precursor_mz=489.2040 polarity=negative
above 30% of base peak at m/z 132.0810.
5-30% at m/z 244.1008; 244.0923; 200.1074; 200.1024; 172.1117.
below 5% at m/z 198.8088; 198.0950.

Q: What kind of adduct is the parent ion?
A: [2M-H]-
Q: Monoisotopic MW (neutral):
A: 245.1052
Q: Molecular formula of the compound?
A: C14H15NO3
Q: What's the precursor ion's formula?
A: C28H29N2O6-
Q: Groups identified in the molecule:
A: carboxylic acid; amide; benzene ring
Q: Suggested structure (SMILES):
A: CC1CN(C(=O)C2(C(=O)O)CC2)c2ccccc21
Q: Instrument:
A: Bruker timsTOF Pro 2
Q: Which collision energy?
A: 40 eV
Q: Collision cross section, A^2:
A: 217.7
